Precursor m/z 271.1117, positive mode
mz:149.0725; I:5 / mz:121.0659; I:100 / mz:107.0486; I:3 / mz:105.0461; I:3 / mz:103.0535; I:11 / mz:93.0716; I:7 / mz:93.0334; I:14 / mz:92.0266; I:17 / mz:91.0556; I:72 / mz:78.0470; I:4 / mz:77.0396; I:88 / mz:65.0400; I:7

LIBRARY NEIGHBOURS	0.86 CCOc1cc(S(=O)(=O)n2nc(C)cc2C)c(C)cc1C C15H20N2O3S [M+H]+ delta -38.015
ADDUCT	[M+H]+
CANDIDATE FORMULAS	C12H18N2O3S (+2.3 ppm), C11H23ClO3S (-4.5 ppm), C12H18F4S (-7.8 ppm), C14H19ClO3 (+8.0 ppm), C11H21Cl2FN2 (-8.0 ppm); 27 CHNOPSFCl formulas within 10 ppm
FORMULA	C12H18N2O3S
FRAGMENTS	121.0659 C8H9O+, 103.0535 C8H7+, 93.0334 C6H5O+, 92.0266 C6H4O+, 91.0556 C7H7+, 78.0470 C6H6+, 77.0396 C6H5+, 65.0400 C5H5+
DIAGNOSTIC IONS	77.0396 = phenyl
SMILES	CCOc1cccc(S(=O)(=O)NC2CC(N)C2)c1
NAME	3-ethoxy-N-[(1r,3r)-3-aminocyclobutyl]benzene-1-sulfonamide
INSTRUMENT	Bruker timsTOF Pro 2
COLLISION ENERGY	40 eV
CCS	180.6
